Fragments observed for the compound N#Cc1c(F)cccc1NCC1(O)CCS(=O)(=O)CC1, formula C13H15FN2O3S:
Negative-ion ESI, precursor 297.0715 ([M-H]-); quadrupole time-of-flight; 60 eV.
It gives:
**Intense (30-100%)** 115.031 [C7H3N2-] / 120.026 [C7H3FN-] / 135.037 [C7H4FN2-]
**Moderate (5-30%)** 63.964 [O2S-] / 100.020
**Faint (0-5%)** 88.018 [C6H2N-] / 95.030 [C6H4F-] / 113.016 / 114.020 / 114.022 / 148.056 [C9H7FN-]
CCS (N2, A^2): 164.6
